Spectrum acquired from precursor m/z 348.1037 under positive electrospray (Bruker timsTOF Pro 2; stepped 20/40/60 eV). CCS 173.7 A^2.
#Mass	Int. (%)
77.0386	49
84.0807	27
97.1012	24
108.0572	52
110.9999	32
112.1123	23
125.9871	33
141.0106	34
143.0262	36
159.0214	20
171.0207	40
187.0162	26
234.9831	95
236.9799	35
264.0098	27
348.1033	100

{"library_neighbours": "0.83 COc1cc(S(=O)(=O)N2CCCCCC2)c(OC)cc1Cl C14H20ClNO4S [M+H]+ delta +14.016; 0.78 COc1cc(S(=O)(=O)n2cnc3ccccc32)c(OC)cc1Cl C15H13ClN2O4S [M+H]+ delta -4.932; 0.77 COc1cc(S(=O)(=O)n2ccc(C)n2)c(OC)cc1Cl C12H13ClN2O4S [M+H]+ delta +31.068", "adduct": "[M+H]+", "formula": "C15H22ClNO4S", "fragments": "264.0098 C9H11ClNO4S+; 234.9831 C8H8ClO4S+; 171.0207 C8H8ClO2+; 143.0262 C7H8ClO+; 141.0106 C7H6ClO+; 110.9999 C6H4Cl+; 84.0807 C5H10N+; 77.0386 C6H5+", "diagnostic_ions": "84.0807 = tetrahydropyridinium (piperidine type), 77.0386 = phenyl", "rdbe": "5", "groups": "methoxy; sulfonamide; benzene ring; piperidine; aryl chloride", "smiles": "CCC1CCCCN1S(=O)(=O)c1cc(OC)c(Cl)cc1OC", "name": "1-(4-chloro-2,5-dimethoxybenzenesulfonyl)-2-ethylpiperidine"}
